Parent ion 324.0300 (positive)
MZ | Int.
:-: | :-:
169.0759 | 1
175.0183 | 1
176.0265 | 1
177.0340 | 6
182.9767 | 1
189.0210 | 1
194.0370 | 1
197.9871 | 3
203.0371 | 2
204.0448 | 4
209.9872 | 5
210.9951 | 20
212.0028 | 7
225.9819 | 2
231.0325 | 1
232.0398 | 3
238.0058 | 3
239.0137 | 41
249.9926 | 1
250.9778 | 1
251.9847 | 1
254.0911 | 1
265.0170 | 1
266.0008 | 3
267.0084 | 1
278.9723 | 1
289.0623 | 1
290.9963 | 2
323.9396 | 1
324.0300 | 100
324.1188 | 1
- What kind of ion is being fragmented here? [M+H-H2O]+
- What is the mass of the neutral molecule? 341.0334
- What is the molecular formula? C14H13Cl2N3O3
- Can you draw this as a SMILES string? Cn1c(NCC(=O)c2ccc(Cl)cc2Cl)cc(=O)n(C)c1=O
- Instrument: Orbitrap ID-X
- Energy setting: NCE 20/60 merged
